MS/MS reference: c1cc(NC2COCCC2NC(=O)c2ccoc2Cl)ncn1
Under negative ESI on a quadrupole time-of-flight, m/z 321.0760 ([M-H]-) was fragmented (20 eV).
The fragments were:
219.0889 100
321.0766 91
241.1099 76
183.0682 14
100.9797 6
